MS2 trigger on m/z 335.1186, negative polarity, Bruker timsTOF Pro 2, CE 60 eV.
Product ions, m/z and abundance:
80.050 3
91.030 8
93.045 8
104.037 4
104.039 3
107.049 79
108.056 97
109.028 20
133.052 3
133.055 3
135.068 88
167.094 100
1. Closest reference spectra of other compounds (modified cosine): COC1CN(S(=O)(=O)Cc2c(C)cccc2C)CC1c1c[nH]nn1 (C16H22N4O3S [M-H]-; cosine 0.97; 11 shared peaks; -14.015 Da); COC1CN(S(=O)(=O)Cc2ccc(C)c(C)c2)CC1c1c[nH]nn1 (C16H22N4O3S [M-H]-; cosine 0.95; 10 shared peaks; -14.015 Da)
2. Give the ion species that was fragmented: [M-H]-
3. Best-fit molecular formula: C15H20N4O3S
4. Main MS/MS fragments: 167.094 C7H11N4O-; 135.068 C6H7N4-; 108.056 C5H6N3-; 93.045 C5H5N2-; 91.030 C5H3N2-
5. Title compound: 4-[(3S,4S)-4-methoxy-1-[(4-methylphenyl)methanesulfonyl]pyrrolidin-3-yl]-1H-1,2,3-triazole
6. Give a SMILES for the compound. COC1CN(S(=O)(=O)Cc2ccc(C)cc2)CC1c1c[nH]nn1
